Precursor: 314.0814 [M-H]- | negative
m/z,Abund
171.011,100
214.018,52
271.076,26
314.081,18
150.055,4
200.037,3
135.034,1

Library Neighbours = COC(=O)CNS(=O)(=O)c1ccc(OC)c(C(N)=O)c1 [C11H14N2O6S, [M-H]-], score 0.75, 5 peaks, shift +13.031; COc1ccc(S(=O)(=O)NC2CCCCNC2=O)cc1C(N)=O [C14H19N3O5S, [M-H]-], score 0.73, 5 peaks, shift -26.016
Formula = C12H17N3O5S
Smiles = CNC(=O)CN(C)S(=O)(=O)c1ccc(OC)c(C(N)=O)c1
Name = 2-methoxy-5-{methyl[(methylcarbamoyl)methyl]sulfamoyl}benzamide
Instrument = Bruker timsTOF Pro 2
Collision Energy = 20 eV
Ccs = 164.1
